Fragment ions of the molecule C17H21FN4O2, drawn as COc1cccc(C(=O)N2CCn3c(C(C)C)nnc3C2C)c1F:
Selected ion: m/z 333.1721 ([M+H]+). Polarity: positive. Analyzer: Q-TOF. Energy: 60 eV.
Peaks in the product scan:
74.015 30
75.023 82
77.038 419
81.013 20
82.021 47
95.029 587
96.056 198
97.045 112
110.016 550
112.087 47
122.072 742
123.079 562
125.040 575
138.103 556
153.035 999
165.114 272
179.130 100
187.065 26
Collision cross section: 179.9
